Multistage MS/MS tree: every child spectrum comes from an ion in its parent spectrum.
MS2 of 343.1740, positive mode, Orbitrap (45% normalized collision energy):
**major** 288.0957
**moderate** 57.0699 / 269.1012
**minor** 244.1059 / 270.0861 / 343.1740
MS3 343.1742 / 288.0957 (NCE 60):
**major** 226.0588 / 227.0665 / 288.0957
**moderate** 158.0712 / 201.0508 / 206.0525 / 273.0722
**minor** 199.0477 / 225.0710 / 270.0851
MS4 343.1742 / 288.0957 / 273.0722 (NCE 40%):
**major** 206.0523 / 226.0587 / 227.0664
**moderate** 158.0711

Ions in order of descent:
C16H22F3N4O+, minus CH10FN gives C15H12F2N3O+, minus CH3 gives C14H9F2N3O+
Question: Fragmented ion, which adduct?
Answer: [M+H]+
Question: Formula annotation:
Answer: C16H21F3N4O
Question: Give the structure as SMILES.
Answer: O=C(NCC(C)C)c1cc2nc(C(C)(C)C)cc(C(F)(F)F)n2n1
